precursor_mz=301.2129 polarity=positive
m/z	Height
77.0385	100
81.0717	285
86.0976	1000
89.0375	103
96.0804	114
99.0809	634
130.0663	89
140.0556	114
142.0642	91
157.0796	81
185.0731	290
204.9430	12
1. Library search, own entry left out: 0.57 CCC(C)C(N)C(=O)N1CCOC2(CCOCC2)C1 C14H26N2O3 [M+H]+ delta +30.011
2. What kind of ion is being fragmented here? [M+H]+
3. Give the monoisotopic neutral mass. 300.2049
4. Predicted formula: C15H28N2O4
5. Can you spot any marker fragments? 86.0976 = leucine/isoleucine immonium
6. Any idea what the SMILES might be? OCCNC(=O)C(CC(C)C)NC(=O)C1OC(C)CC1C
7. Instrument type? Bruker timsTOF Pro 2
8. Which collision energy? 60 eV
9. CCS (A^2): 247.2
